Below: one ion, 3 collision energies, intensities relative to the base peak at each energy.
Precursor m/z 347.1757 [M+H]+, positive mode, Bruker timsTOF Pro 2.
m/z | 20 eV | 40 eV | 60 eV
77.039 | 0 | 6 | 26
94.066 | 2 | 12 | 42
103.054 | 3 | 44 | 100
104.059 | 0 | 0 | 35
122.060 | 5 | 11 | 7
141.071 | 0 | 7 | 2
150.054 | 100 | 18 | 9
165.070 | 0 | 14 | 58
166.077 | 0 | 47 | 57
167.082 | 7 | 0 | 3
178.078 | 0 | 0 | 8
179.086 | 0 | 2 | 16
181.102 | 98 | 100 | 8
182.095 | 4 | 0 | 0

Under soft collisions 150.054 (C8H8NO2+) leads; under hard collisions 103.054 (C8H7+) leads.
- Formula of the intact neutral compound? C22H22N2O2
- Structure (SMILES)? Cc1ccn(CC(=O)NC(C)(c2ccccc2)c2ccccc2)c(=O)c1
